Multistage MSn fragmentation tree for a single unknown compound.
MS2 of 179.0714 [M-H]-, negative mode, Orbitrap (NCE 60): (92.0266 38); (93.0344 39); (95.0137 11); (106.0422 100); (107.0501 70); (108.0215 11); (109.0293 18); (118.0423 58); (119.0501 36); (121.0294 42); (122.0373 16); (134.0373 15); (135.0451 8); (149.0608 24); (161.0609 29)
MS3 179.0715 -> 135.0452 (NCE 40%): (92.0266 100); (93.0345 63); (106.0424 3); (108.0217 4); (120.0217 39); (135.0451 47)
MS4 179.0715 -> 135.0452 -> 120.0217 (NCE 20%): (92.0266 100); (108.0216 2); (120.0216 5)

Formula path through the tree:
C10H11O3- -(C2H4O)-> C8H7O2- -(CH3)-> C7H4O2-
{"formula": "C10H12O3", "class": "Organooxygen compounds / Carbonyl compounds", "smiles": "CC(=O)c1ccc(O)c(CCO)c1", "name": "1-[4-hydroxy-3-(2-hydroxyethyl)phenyl]ethan-1-one"}
